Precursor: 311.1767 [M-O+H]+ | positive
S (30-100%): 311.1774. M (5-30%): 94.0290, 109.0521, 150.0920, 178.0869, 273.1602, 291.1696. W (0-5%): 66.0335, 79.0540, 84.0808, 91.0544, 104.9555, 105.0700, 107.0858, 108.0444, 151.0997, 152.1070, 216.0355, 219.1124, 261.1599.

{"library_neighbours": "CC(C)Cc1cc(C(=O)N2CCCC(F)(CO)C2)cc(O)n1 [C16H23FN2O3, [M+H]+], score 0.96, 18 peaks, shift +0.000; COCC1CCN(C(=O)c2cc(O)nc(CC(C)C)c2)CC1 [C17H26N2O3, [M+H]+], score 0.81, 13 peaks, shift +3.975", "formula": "C19H22N2O3", "precursor_ion": "C19H23N2O2+", "smiles": "CCN(C(=O)C1CC(=O)N(Cc2ccco2)C1)c1ccccc1C", "name": "N-ethyl-1-[(furan-2-yl)methyl]-N-(2-methylphenyl)-5-oxopyrrolidine-3-carboxamide", "instrument": "Bruker timsTOF Pro 2", "collision_energy": "stepped 20/40/60 eV", "ccs": "175.8"}
